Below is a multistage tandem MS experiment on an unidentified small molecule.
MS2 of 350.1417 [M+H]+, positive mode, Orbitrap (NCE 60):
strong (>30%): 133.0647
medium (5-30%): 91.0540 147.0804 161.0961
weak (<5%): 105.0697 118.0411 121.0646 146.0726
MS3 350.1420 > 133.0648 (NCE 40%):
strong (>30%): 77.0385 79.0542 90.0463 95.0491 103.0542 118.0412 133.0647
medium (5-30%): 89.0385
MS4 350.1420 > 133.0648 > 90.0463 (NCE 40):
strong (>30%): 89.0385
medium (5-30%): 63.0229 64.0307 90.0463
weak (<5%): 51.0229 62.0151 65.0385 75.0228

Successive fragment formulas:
C18H24NO4S+ -(C9H15NO3S)-> C9H9O+ -(C2H3O)-> C7H6+
Formula	C18H23NO4S
Smiles	COc1ccc(C2(C(=O)N3CC4CCS(=O)(=O)C4C3)CCC2)cc1
Name	rac-(3aR,6aR)-5-[1-(4-methoxyphenyl)cyclobutanecarbonyl]-hexahydro-2H-1lambda6-thieno[2,3-c]pyrrole-1,1-dione
